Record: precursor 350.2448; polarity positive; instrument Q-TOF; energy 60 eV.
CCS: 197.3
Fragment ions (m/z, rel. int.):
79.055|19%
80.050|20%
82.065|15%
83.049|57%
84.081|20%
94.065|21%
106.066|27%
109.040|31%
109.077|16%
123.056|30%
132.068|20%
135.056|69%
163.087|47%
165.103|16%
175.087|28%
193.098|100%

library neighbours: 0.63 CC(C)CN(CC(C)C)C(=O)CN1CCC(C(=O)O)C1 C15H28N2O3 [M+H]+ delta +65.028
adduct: [M+H]+
candidate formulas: C18H36ClNO3 (-2.4 ppm), C19H31N3O3 (+2.8 ppm), C17H30F3N3O (+9.8 ppm); 17 CHNOPSFCl formulas within 10 ppm
formula: C19H31N3O3
fragments: 193.098 C10H13N2O2+, 163.087 C9H11N2O+, 135.056 C7H7N2O+, 109.040 C5H5N2O+, 83.049 C5H7O+
rdbe: 6
name: 1-[1-methyl-3-(oxan-4-yl)-1H-pyrazole-5-carbonyl]-4-(2-methylpropoxy)piperidine
smiles: CC(C)COC1CCN(C(=O)c2cc(C3CCOCC3)nn2C)CC1
